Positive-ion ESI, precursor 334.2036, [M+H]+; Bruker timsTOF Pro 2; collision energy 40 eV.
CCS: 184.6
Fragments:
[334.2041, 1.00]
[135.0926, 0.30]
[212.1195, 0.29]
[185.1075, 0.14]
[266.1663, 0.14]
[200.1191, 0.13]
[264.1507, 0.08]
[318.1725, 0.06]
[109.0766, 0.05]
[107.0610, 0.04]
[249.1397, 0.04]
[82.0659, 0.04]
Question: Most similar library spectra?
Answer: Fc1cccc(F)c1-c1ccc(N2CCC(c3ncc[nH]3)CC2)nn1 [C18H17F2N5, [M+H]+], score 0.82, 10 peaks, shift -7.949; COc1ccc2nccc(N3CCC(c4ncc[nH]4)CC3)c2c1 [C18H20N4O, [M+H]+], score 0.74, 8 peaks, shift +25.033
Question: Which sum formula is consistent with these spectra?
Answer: C20H23N5
Question: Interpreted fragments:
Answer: 266.1663 C17H20N3+, 212.1195 C13H14N3+, 200.1191 C12H14N3+, 185.1075 C12H13N2+, 135.0926 C8H11N2+
Question: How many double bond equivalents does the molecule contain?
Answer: 12
Question: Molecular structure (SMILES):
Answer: CCc1cc(N2CCC(c3ncc[nH]3)CC2)nnc1-c1ccccc1
